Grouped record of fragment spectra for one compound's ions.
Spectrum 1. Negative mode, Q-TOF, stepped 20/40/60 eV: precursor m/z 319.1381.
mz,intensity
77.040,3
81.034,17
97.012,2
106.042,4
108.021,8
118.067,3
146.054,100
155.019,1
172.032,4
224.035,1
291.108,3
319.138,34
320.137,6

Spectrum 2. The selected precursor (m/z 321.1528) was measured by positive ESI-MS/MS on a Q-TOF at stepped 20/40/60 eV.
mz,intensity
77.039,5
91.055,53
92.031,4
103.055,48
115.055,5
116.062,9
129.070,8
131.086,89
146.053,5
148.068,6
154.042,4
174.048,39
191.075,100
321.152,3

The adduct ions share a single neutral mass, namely 320.1454 from 319.1381 as [M-H]-, 320.1455 from 321.1528 as [M+H]+.
1. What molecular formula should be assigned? C16H18F2N4O
2. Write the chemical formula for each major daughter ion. from the [M-H]- precursor, 146.054 C5H6F2N3-, 108.021 C4H2N3O-, 81.034 C5H5O-
3. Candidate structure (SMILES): O=C(Nc1cnn(CC(F)F)c1)NC1(c2ccccc2)CCC1
